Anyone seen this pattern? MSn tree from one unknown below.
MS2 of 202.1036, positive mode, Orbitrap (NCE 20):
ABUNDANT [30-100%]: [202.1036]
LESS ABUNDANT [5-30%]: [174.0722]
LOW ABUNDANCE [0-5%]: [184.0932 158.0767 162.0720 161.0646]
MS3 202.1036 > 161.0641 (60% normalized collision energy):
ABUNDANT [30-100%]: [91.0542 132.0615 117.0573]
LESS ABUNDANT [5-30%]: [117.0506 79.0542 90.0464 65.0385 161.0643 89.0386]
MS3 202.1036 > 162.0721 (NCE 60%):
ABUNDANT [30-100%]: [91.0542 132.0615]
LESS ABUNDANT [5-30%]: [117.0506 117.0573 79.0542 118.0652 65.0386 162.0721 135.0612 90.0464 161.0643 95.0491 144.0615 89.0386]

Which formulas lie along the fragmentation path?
C11H13BNO2+ -(C3H5)-> C8H8BNO2+
C11H13BNO2+ -(C3H4)-> C8H9BNO2+
Q: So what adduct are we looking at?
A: [M+H-2H2O]+
Q: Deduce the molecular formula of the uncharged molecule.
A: C11H16BNO4
Q: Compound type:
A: Benzenoids / Phenol ethers
Q: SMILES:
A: B1(O)OC(CN)c2cccc(OCCCO)c21
Q: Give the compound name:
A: Epetraborole
